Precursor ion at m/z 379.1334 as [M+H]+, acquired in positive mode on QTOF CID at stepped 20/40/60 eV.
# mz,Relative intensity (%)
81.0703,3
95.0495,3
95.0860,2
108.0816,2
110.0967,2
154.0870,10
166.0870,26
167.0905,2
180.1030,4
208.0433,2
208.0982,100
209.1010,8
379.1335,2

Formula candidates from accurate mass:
C18H22N2O5S (+3.1 ppm), C24H15FN4 (-5.2 ppm), C10H25Cl2FN8S (-6.0 ppm), C19H23FN2OS2 (+6.7 ppm); 131 CHNOPSFCl formulas within 10 ppm
Elemental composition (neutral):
C18H22N2O5S
Which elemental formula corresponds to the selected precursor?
C18H23N2O5S+
Main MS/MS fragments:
208.0982 C11H14NO3+; 180.1030 C10H14NO2+; 166.0870 C9H12NO2+; 154.0870 C8H12NO2+; 81.0703 C6H9+
Proposed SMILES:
CS(=O)(=O)c1cccc(NC(=O)CCN2C(=O)C3CCCCC3C2=O)c1
Name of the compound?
3-(1,3-dioxo-octahydro-1H-isoindol-2-yl)-N-(3-methanesulfonylphenyl)propanamide
